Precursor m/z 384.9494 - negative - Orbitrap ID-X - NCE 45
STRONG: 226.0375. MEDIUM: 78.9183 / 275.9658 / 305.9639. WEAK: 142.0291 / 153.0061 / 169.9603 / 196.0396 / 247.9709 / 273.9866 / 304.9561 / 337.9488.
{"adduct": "[M-H]-", "formula": "C13H11BrN2O5S", "smiles": "COc1ccc(S(=O)(=O)Nc2ccc(Br)cc2)cc1[N+](=O)[O-]"}
